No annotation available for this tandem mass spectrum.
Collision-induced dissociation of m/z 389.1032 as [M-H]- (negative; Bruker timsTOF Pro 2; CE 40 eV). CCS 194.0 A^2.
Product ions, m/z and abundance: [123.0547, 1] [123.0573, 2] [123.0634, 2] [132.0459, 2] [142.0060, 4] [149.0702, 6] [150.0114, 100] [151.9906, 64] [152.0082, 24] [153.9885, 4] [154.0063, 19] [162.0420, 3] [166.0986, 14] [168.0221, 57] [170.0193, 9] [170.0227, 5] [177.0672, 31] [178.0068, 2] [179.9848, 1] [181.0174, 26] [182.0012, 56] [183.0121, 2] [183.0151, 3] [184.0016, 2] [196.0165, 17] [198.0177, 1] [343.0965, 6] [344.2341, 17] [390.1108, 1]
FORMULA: C18H19ClN4O4
GROUPS: amide; lactam; benzene ring; aryl chloride
SMILES: Cn1cccc1C(=O)NCCNC(=O)CN1C(=O)COc2ccc(Cl)cc21
